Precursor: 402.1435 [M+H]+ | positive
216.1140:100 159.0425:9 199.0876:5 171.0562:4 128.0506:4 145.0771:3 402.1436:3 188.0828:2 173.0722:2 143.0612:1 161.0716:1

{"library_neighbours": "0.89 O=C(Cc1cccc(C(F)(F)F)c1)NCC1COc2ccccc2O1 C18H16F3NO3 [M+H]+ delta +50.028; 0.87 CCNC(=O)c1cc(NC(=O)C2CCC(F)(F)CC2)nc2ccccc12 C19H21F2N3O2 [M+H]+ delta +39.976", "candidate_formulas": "C21H18F3N3O2 (+2.8 ppm), C17H25FN3O3PS (+6.0 ppm), C9H23ClF3N7O5 (-9.7 ppm), C16H27F3NO3PS (-9.8 ppm); 139 CHNOPSFCl formulas within 10 ppm", "formula": "C21H18F3N3O2", "groups": "amide; benzene ring; pyridine; trifluoromethyl", "smiles": "CCNC(=O)c1cc(NC(=O)Cc2ccc(C(F)(F)F)cc2)nc2ccccc12", "instrument": "Bruker timsTOF Pro 2", "collision_energy": "40 eV", "ccs": "197.2"}
